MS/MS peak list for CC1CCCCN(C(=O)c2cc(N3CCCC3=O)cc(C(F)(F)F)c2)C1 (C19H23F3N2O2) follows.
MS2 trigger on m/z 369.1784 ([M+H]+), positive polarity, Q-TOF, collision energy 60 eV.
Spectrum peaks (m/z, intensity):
abundant (over 30%): 228.0636. less abundant (5 to 30%): 131.0735; 160.0490; 165.0514; 172.0375; 173.0468; 180.0630; 186.0169; 200.0329; 200.0690; 256.0591. low abundance (up to 5%): 130.0658; 133.0265; 133.0456; 166.0475; 185.0493.
